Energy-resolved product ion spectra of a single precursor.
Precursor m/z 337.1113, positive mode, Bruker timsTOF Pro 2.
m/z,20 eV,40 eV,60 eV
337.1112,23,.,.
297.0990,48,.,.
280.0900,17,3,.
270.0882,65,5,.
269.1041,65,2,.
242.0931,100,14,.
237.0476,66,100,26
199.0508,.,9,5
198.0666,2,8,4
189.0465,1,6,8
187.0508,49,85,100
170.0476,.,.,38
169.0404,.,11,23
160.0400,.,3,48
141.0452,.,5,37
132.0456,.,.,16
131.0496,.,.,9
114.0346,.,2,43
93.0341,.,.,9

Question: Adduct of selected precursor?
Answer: [M+H]+
Question: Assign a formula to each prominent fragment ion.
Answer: 297.0990 C15H13N4O3+, 280.0900 C13H12F2N3O2+, 270.0882 C14H12N3O3+, 237.0476 C11H7F2N2O2+, 187.0508 C10H7N2O2+, 170.0476 C10H6N2O+, 141.0452 C9H5N2+
Question: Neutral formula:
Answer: C15H14F2N4O3
Question: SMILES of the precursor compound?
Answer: N1(C(=O)c2c[nH]nc2-c2cccc(OC(F)F)c2)CCNC(=O)C1
